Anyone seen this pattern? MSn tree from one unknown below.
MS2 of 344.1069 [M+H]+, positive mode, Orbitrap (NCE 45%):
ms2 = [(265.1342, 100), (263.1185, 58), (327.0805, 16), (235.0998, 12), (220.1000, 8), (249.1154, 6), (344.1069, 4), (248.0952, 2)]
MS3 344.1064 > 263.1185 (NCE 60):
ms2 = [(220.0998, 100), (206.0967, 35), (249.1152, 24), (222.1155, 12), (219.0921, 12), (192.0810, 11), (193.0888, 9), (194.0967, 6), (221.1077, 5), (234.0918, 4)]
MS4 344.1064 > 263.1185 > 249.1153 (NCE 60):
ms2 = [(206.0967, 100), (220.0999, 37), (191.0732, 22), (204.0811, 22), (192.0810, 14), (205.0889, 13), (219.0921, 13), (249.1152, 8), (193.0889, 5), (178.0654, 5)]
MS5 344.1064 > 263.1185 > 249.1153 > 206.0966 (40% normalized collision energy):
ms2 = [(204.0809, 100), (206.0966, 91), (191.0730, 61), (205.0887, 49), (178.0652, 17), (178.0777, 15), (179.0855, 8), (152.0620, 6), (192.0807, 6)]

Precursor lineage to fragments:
C17H18N3O3S+ -(H3NO2S)-> C17H15N2O+ -(N)-> C17H15NO+ -(C2H3O)-> C15H12N+
Q: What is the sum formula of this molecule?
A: C17H17N3O3S
Q: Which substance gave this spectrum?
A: Enpp-1-IN-1
Q: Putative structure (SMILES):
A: c1cc(-c2ccnc3cc(OC)ccc23)ccc1CNS(N)(=O)=O
